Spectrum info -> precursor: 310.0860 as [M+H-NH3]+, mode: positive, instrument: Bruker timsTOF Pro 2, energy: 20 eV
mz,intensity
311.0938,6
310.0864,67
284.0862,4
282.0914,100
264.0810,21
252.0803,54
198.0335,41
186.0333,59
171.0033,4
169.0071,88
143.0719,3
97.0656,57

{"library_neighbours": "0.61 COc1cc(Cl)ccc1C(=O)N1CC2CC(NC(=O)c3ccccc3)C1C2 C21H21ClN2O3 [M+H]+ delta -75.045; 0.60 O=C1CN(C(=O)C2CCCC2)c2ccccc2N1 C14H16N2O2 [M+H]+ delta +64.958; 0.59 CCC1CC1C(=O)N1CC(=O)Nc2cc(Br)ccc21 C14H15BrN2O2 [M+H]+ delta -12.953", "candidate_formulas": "C13H18N4O4S (+1.2 ppm), C12H22O8S (+5.3 ppm), C12H21F2N2O2PS (+7.1 ppm); 64 CHNOPSFCl formulas within 10 ppm", "formula": "C13H18N4O4S", "smiles": "c1sc(NC(C)=O)nc1C(=O)NCC1(C(N)=O)CCOCC1"}
